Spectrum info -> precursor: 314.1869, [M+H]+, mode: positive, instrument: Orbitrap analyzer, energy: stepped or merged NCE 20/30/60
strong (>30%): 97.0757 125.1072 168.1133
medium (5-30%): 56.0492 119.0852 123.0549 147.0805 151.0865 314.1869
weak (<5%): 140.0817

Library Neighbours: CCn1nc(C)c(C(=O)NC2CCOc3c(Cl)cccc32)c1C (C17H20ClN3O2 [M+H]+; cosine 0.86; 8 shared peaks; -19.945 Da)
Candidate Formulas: C9H25FN7O2P (+1.6 ppm), C18H23N3O2 (+1.9 ppm), C16H28NO3P (-3.4 ppm); 14 CHNOPSFCl formulas within 5 ppm
Formula: C18H23N3O2
Fragments: 168.1133 C8H14N3O+; 125.1072 C7H13N2+; 97.0757 C5H9N2+
Groups: amide; benzene ring; pyrazole
Smiles: CCn1nc(C)c(C(=O)NC2COc3c2ccc(C)c3C)c1C
